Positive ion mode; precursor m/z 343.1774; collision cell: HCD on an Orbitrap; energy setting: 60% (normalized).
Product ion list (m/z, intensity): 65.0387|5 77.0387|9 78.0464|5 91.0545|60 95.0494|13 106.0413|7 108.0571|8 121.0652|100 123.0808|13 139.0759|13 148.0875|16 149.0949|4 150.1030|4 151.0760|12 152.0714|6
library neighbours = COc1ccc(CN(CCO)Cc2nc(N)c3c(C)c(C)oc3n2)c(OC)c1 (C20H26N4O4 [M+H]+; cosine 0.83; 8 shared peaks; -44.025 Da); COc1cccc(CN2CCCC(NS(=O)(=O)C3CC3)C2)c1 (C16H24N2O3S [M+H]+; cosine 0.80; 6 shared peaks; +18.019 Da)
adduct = [M+H]+
candidate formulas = C10H24ClFN8O2 (+1.9 ppm), C18H22N4O3 (+2.7 ppm), C10H27ClN8OS (-4.6 ppm); 23 CHNOPSFCl formulas within 5 ppm
formula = C18H22N4O3
smiles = COc1ccc(OC)c(CNC(=O)c2ccnc(N3CCCC3)n2)c1
